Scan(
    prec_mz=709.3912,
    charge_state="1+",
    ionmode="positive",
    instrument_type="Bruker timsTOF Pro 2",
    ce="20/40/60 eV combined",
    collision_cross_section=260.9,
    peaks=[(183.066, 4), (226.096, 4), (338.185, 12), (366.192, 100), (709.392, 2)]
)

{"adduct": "[2M+Na]+", "formula": "C18H25N5O2", "smiles": "CN(Cc1nnn(CC(O)C2CCCCC2)n1)C(=O)c1ccccc1"}
